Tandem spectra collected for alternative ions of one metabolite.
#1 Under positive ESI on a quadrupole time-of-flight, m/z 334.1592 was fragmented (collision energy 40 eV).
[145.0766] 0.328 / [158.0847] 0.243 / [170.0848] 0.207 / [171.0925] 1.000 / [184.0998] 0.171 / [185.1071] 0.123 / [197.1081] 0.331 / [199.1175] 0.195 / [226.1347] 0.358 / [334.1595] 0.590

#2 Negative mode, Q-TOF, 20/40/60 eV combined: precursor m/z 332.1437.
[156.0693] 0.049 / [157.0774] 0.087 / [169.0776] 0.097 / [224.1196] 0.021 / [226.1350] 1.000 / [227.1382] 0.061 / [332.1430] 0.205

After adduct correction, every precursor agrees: 333.1519 from 334.1592 as [M+H]+; 333.1510 from 332.1437 as [M-H]-.
{"formula": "C17H23N3O2S", "fragments": "from the [M+H]+ precursor, 226.1347 C14H16N3+, 197.1081 C13H13N2+, 171.0925 C11H11N2+, 158.0847 C10H10N2+, 145.0766 C9H9N2+", "smiles": "c1(-c2ccccc2)c[nH]c(C2CCCN(S(=O)(=O)CCC)C2)n1"}
